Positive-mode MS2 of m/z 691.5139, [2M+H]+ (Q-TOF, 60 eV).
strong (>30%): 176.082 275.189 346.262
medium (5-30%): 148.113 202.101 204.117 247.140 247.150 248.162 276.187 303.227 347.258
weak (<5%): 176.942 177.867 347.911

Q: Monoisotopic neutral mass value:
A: 345.2529
Q: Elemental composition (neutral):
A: C19H31N5O
Q: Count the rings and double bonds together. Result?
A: 7
Q: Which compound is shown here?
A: 1-{[2-(4-ethylpiperazin-1-yl)pyridin-4-yl]methyl}-3-(2-methylcyclopentyl)urea
Q: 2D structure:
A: c1c(CNC(=O)NC2CCCC2C)ccnc1N1CCN(CC)CC1
